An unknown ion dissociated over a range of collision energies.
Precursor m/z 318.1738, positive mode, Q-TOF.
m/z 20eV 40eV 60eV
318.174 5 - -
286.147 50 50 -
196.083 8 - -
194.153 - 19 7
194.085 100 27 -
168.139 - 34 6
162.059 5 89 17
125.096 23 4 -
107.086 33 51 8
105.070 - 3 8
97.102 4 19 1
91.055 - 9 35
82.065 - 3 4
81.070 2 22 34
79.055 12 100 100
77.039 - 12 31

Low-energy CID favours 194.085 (C7H16NO3S+), whereas high-energy CID favours 79.055 (C6H7+).
1. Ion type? [M+H]+
2. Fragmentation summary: 286.147 C14H24NO3S+; 194.153 C12H20NO+; 194.085 C7H16NO3S+; 168.139 C10H18NO+; 162.059 C6H12NO2S+; 125.096 C8H13O+; 107.086 C8H11+; 97.102 C7H13+
3. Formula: C15H27NO4S
4. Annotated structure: COCCN(C(=O)CCC1CCCC1)C1CCS(=O)(=O)C1
5. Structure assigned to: 3-cyclopentyl-N-(1,1-dioxo-1lambda6-thiolan-3-yl)-N-(2-methoxyethyl)propanamide
